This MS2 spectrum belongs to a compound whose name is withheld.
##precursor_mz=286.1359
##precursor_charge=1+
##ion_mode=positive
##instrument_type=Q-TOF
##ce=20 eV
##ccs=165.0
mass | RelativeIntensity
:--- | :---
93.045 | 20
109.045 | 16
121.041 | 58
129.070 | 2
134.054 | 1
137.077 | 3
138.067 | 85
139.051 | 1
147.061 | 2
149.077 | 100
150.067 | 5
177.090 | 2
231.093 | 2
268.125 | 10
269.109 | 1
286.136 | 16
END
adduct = [M+H]+
formula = C16H16FN3O
groups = amide; benzene ring; aryl fluoride
smiles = C(=O)(NCC1(c2ccc(F)cc2)CC1)c1cnc(C)cn1
